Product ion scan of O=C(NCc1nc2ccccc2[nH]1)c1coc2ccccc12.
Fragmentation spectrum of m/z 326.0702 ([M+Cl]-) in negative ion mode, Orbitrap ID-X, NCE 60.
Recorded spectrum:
- 41.9981 100
- 117.0454 28
- 117.0343 25
- 144.0562 9
- 247.0871 9
- 160.0399 7
- 172.0513 6
- 246.0795 5
- 133.0291 5
- 219.0923 4
- 147.0560 3
- 141.0455 2
